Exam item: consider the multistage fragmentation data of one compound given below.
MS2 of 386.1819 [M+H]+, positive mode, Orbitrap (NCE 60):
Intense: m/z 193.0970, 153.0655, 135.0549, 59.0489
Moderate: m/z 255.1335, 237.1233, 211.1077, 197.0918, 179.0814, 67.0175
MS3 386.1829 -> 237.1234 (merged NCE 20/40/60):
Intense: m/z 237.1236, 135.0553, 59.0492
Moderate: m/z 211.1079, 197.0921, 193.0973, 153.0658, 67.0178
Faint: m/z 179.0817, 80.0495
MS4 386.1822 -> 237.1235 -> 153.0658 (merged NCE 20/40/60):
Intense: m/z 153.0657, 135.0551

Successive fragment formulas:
C19H24N5O4+ -(C7H7N3O)-> C12H17N2O3+ -(C5H8O)-> C7H9N2O2+
Q: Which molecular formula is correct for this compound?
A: C19H23N5O4
Q: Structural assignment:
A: COCCn1nc(C(=O)N2CC(=O)Nc3cnccc32)c2c1C(C)OC(C)C2
